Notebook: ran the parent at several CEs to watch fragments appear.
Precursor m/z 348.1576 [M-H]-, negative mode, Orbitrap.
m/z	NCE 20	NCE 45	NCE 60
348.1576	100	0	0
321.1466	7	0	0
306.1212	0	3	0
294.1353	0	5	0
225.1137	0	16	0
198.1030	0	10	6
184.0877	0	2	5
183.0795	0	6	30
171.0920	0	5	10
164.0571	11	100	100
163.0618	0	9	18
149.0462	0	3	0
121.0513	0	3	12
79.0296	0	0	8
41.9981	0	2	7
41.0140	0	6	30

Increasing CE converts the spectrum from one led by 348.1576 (C18H18N7O-) to one led by 164.0571 (C6H6N5O-).
1. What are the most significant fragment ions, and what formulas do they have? 198.1030 C12H12N3-; 183.0795 C11H9N3-; 171.0920 C11H11N2-; 164.0571 C6H6N5O-; 121.0513 C5H5N4-
2. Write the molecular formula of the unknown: C18H19N7O
3. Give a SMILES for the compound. Cc1ccc(C)c(-n2ncc(Nc3nc4c(cnn4C)c(=O)[nH]3)c2C)c1
